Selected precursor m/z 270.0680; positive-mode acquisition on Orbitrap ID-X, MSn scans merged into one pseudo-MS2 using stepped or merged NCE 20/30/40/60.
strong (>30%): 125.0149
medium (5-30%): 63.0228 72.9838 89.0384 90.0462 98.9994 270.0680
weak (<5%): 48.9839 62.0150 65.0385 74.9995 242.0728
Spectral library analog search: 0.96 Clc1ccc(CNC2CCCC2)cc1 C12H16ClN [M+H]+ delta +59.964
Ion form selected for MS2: [M+H]+
Possible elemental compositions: C16H12ClNO (-0.1 ppm), C14H8FN3O2 (+2.5 ppm), C7H16N3O4PS (+3.0 ppm), C11H12ClF4N (+4.8 ppm); 14 CHNOPSFCl formulas within 5 ppm
Give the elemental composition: C16H12ClNO
Give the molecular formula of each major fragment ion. 125.0149 C7H6Cl+; 90.0462 C7H6+; 89.0384 C7H5+
Class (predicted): Organoheterocyclic compounds > Indoles and derivatives > N-alkylindoles
Can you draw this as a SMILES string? O=Cc1cn(Cc2ccc(Cl)cc2)c2ccccc12
What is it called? Oncrasin-1
